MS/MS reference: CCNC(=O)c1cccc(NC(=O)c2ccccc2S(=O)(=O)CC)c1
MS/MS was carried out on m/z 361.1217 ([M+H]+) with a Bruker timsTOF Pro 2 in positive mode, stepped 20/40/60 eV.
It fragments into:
m/z (Th): 76.0309 85.0109 97.0110 104.0259 113.0059 121.0288 141.0007 151.9931 168.9961 170.9928 197.0273 199.0239
Intensity: 0.033 0.023 0.062 0.151 0.044 0.038 0.037 0.030 1.000 0.059 0.900 0.050
CCS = 178.4
